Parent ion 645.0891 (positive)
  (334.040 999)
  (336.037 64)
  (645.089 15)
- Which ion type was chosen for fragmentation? [2M+Na]+
- Based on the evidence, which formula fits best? C13H14ClN3O2S
- Assign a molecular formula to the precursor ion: C26H28Cl2N6NaO4S2+
- Instrument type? Bruker timsTOF Pro 2
- CE: 20 eV
- Collision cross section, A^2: 251.9
